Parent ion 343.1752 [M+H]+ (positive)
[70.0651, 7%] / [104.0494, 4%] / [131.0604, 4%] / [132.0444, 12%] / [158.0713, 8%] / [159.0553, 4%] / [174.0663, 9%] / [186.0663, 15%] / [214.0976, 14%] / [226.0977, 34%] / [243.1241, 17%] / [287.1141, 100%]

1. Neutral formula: C18H22N4O3
2. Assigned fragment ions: 287.1141 C14H15N4O3+, 243.1241 C13H15N4O+, 226.0977 C13H12N3O+, 214.0976 C12H12N3O+, 186.0663 C10H8N3O+, 174.0663 C9H8N3O+, 158.0713 C9H8N3+, 132.0444 C8H6NO+
3. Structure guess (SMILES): CC(C)(C)OC(=O)N1CC(Cn2nc(-c3cccnc3)ccc2=O)C1
4. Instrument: Orbitrap ID-X, MSn scans merged into one pseudo-MS2
5. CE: stepped or merged NCE 15/20/40/60
